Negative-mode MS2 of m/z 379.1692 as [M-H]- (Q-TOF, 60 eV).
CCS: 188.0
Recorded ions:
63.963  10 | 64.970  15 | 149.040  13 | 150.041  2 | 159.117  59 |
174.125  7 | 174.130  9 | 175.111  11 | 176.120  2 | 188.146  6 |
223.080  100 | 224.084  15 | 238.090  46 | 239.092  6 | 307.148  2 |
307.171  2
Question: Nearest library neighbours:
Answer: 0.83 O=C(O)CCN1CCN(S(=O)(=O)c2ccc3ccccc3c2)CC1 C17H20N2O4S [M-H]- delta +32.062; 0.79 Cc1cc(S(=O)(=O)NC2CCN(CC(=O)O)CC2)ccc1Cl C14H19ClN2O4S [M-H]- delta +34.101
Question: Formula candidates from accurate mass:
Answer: C19H28N2O4S (-1.3 ppm), C15H21F5N6 (+4.4 ppm), C11H24F4N6O4 (-8.0 ppm), C19H29ClN4S (-9.7 ppm); 82 CHNOPSFCl formulas within 10 ppm
Question: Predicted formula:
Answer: C19H28N2O4S
Question: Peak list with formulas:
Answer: 238.090 C12H16NO2S-; 223.080 C12H15O2S-; 159.117 C12H15-; 64.970 HO2S-; 63.963 O2S-
Question: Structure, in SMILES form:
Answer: C1CCC(c2ccc(S(=O)(=O)N3CCN(CCC(=O)O)CC3)cc2)CC1
